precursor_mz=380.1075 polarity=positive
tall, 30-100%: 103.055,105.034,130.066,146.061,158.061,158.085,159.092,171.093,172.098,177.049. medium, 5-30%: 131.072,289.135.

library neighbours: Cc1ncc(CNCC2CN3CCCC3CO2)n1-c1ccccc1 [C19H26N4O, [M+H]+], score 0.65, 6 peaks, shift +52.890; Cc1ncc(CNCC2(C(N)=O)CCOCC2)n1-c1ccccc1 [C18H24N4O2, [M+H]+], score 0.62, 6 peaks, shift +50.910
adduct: [M+H]+
neutral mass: 379.0991
formula: C20H17N3O3S
fragments: 177.049 C9H9N2S+; 159.092 C10H11N2+; 158.085 C10H10N2+; 146.061 C9H8NO+; 130.066 C9H8N+
groups: sulfone; benzene ring; imidazole
smiles: o1nc(CS(=O)(=O)c2nccn2-c2cccc(C)c2)cc1-c1ccccc1
instrument: Bruker timsTOF Pro 2
collision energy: 40 eV
ccs: 189.4
